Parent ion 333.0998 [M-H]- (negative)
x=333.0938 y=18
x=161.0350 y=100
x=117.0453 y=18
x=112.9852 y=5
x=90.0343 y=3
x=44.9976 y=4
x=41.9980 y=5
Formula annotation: C18H14N4O3. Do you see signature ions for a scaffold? 41.9980 = cyanate. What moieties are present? imide; nitrile; urea; benzene ring. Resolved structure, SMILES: CC(NC(=O)Nc1ccc2c(c1)C(=O)NC2=O)c1ccc(C#N)cc1. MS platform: Orbitrap ID-X. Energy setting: merged NCE 15/20/30/60.
